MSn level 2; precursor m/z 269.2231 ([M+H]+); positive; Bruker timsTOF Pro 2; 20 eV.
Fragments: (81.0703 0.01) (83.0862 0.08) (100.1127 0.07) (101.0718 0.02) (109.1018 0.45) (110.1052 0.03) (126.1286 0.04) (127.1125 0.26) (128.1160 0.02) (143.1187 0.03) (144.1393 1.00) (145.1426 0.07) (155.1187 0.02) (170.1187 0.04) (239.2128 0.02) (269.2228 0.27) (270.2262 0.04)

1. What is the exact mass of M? 268.2151
2. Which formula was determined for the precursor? C15H29N2O2+
3. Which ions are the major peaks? 170.1187 C9H16NO2+; 144.1393 C8H18NO+; 143.1187 C7H15N2O+; 127.1125 C8H15O+; 126.1286 C8H16N+; 109.1018 C8H13+; 100.1127 C6H14N+; 83.0862 C6H11+
4. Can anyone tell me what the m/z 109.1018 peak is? C8H13+
5. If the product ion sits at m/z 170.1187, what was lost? C6H13N
6. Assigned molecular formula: C15H28N2O2
7. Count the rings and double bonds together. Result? 3
8. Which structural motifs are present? urea
9. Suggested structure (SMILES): C=CCC(CC)NC(=O)NCC1CCOC1C(C)C
